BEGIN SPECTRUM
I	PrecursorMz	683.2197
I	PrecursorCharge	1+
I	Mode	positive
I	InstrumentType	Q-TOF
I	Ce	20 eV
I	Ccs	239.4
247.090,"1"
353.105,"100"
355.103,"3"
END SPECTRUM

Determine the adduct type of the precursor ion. [2M+Na]+
Assigned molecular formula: C16H18N4O2S
Note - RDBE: 10
functional_groups: methoxy, tertiary amine, benzene ring, thiazole
SMILES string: COc1ccc(-c2nc(CN(C)Cc3noc(C)n3)cs2)cc1
Library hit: {[2-(4-methoxyphenyl)-1,3-thiazol-4-yl]methyl}(methyl)[(5-methyl-1,2,4-oxadiazol-3-yl)methyl]amine
